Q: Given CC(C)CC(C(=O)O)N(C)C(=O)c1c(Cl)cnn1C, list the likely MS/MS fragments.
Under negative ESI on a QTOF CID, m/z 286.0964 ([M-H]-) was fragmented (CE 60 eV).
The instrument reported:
134.0348 5
115.0056 3
100.9913 28
87.9964 73
72.9733 100
CCS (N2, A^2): 162.4
